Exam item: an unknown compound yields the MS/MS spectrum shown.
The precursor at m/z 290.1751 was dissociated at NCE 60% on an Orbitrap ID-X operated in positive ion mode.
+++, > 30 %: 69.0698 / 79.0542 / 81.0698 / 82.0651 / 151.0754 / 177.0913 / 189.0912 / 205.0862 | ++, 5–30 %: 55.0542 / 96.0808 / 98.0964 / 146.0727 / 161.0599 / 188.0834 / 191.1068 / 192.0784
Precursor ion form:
[M+H]+
Formula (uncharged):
C17H23NO3
Structure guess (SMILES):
COc1cc2c(cc1OC)C(=O)C(CC1CCNCC1)C2
